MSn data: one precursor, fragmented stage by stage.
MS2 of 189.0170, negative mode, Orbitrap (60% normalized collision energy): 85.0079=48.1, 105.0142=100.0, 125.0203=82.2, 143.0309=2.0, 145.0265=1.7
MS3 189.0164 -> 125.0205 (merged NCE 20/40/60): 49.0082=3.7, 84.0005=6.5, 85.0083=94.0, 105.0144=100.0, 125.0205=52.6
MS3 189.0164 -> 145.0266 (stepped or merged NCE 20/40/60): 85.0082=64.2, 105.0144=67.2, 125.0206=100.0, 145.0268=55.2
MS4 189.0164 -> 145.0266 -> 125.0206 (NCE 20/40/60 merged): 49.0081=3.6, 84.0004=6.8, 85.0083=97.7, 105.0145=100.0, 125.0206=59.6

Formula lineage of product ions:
C8H4F3O2- -(CHFO2)-> C7H3F2-
C8H4F3O2- -(CO2)-> C7H4F3- -(FH)-> C7H3F2-
ADDUCT	[M-H]-
FORMULA	C8H5F3O2
SMILES	O=C(O)c1ccc(C(F)F)cc1F
